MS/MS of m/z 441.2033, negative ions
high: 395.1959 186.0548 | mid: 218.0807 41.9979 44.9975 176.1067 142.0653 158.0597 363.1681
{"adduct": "[M+HCOO]-", "neutral_mass": "396.2049", "candidate_formulas": "C23H28N2O4 (+0.5 ppm), C18H29ClN6O2 (+2.6 ppm), C23H31ClF2O (+4.9 ppm); 37 CHNOPSFCl formulas within 5 ppm", "formula": "C23H28N2O4", "fragments": "395.1959 C23H27N2O4-, 44.9975 CHO2-, 41.9979 CNO-", "neutral_losses": "CH2O2 (formic acid from the adduct) to 395.1959", "diagnostic_ions": "41.9979 = cyanate", "groups": "ester, amide, methoxy, benzene ring", "smiles": "COC(=O)CNC(=O)C(Cc1ccccc1)NC(=O)c1ccc(C(C)(C)C)cc1", "name": "methyl N-((4-tert-butylphenyl)carbonyl)phenylalanylglycinate", "instrument": "Orbitrap ID-X, MSn scans merged into one pseudo-MS2", "collision_energy": "NCE 15/20/40/60 merged"}
